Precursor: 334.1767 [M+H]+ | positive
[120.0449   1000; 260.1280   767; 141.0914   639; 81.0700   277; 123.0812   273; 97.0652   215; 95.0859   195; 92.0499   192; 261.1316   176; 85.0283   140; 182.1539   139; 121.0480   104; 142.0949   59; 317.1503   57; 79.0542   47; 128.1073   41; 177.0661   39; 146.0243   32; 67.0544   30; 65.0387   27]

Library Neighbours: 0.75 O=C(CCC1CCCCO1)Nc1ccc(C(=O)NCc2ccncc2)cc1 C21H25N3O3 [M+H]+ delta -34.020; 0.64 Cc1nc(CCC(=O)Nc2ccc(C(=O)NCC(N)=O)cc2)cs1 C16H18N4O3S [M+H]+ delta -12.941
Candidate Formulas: C17H23N3O4 (+1.7 ppm), C15H25F2N3OS (+2.4 ppm), C12H24ClN7O2 (+4.3 ppm), C11H25F2N3O6 (-5.2 ppm); 32 CHNOPSFCl formulas within 10 ppm
Formula: C17H23N3O4
Precursor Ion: C17H24N3O4+
Fragments: 260.1280 C15H18NO3+; 141.0914 C8H13O2+; 120.0449 C7H6NO+
Smiles: NC(=O)CNC(=O)c1ccc(NC(=O)CCC2CCCCO2)cc1
Instrument: Bruker timsTOF Pro 2
Collision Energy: 20/40/60 eV combined
Ccs: 192.0
